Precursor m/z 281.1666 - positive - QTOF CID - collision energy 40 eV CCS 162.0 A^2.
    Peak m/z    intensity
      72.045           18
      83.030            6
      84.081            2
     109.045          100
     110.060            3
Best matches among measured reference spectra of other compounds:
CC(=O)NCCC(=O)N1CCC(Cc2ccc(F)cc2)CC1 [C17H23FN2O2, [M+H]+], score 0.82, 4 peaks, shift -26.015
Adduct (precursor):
[M+H]+
Monoisotopic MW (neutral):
280.1587
Possible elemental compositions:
C12H22F2N2O3 (-1.9 ppm), C15H21FN2O2 (+2.2 ppm), C10H24N4O3S (+8.6 ppm); 13 CHNOPSFCl formulas within 10 ppm
Molecular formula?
C15H21FN2O2
Structurally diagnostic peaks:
109.045 = fluorobenzyl, 84.081 = tetrahydropyridinium (piperidine type)
Identify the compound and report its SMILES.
O(Cc1ccc(F)cc1)C1CCN(C(=O)N(C)C)CC1
